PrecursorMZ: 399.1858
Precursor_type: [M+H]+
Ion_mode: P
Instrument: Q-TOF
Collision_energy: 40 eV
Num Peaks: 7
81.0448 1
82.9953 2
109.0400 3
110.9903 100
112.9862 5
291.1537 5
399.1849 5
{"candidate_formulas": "C15H32Cl2N6S (-0.2 ppm), C21H26N4O2S (+2.2 ppm), C16H26F4N4OS (+5.5 ppm), C13H25ClF2N8O2 (+7.1 ppm), C12H28Cl2N10O (-9.9 ppm); 105 CHNOPSFCl formulas within 10 ppm", "formula": "C21H26N4O2S", "fragments": "291.1537 C16H23N2OS+; 110.9903 C5H3OS+; 109.0400 C5H5N2O+", "smiles": "O=C(c1ccsc1)N1CCCC(C2CCN(C(=O)c3ccnnc3)CC2)CC1", "name": "4-[1-(pyridazine-4-carbonyl)piperidin-4-yl]-1-(thiophene-3-carbonyl)azepane"}
